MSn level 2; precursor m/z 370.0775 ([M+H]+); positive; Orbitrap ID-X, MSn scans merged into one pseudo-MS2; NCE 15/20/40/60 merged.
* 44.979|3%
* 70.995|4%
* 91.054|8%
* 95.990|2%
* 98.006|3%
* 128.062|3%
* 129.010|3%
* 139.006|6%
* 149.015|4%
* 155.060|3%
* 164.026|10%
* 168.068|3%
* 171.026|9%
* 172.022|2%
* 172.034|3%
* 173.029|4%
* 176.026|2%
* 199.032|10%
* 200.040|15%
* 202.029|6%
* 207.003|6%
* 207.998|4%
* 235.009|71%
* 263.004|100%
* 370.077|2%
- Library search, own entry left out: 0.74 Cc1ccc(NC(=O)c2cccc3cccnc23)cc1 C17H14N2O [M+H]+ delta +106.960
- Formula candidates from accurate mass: C19H16ClN3OS (-0.1 ppm), C13H21Cl2F4NS (-1.5 ppm), C16H11N5O6 (-1.9 ppm), C22H9F2N3O (-3.1 ppm); 67 CHNOPSFCl formulas within 5 ppm
- So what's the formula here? C19H16ClN3OS
- Assign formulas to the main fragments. 263.004 C12H8ClN2OS+; 235.009 C11H8ClN2S+; 200.040 C11H8N2S+; 199.032 C11H7N2S+; 91.054 C7H7+
- SMILES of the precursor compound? c1(-c2ccc(SCC(=O)NCc3ccccc3)nn2)ccc(Cl)cc1
